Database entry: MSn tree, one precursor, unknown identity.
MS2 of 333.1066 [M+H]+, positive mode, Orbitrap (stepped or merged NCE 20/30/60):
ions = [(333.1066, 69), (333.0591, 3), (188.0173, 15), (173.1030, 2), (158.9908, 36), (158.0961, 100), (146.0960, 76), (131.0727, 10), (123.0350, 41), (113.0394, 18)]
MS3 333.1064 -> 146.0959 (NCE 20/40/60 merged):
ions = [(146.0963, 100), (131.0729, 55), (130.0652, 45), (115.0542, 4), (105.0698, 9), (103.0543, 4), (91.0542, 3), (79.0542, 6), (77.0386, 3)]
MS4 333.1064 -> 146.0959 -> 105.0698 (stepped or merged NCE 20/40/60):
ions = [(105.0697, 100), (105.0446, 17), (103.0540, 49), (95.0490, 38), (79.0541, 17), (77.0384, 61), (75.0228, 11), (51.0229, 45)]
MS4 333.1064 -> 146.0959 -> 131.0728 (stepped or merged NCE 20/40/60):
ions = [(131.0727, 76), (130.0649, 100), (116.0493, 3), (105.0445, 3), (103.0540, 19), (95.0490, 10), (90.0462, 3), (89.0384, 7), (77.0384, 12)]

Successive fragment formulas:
C17H18FN2O2S+ -(C7H6FNO2S)-> C10H12N+ -(C2H3N)-> C8H9+
C17H18FN2O2S+ -(C7H6FNO2S)-> C10H12N+ -(CH3)-> C9H9N+
Give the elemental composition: C17H17FN2O2S
Putative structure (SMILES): Fc1ccc(S(=O)(=O)NCc2ccc3c(c2)cc(C)n3C)cc1
